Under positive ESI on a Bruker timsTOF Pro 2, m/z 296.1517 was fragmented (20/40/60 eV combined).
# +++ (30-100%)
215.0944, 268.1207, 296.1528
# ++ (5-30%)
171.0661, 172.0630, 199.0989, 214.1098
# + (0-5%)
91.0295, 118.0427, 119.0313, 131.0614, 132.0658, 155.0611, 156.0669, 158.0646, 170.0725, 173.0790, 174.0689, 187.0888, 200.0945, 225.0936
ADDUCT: [M+H]+
FORMULA: C16H17N5O
FRAGMENTS: 268.1207 C14H14N5O+, 214.1098 C11H12N5+, 174.0689 C9H8N3O+
SMILES: Cc1cc(C)nn1-c1ccc(-c2noc(C3CCC3)n2)cn1
